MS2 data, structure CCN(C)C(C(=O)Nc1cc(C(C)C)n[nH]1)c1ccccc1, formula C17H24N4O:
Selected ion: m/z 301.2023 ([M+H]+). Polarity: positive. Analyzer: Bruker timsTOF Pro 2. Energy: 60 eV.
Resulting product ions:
77.039:7 91.055:14 94.040:68 104.050:9 118.067:9 120.057:15 120.081:70 128.050:15 132.081:6 136.088:35 145.076:15 148.113:87 170.071:13 172.088:42 198.104:100 214.135:11
Ion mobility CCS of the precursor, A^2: 171.9
